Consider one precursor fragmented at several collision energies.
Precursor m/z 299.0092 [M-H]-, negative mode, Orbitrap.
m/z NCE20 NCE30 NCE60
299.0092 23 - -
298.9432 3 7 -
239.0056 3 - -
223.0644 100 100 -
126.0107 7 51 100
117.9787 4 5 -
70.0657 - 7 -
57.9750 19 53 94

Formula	C12H13ClN2OS2
Smiles	O=C(CCSC1=NCCS1)Nc1ccccc1Cl
